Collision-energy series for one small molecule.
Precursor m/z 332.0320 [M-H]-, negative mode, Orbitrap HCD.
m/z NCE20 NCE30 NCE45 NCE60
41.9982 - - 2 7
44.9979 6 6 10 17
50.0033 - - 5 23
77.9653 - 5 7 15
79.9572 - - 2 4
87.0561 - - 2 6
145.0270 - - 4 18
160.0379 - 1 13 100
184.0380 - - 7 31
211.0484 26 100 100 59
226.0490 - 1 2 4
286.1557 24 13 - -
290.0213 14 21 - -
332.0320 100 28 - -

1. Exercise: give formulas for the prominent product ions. 290.0213 C10H7F3N3O2S-, 211.0484 C10H6F3N2-, 145.0270 C7H4F3-, 77.9653 NO2S-, 50.0033 C3N-
2. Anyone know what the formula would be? C12H10F3N3O3S
3. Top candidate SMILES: CC(=O)NS(=O)(=O)c1cnn(-c2cccc(C(F)(F)F)c2)c1
4. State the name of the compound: N-({1-[3-(trifluoromethyl)phenyl]-1H-pyrazol-4-yl}sulfonyl)acetamide
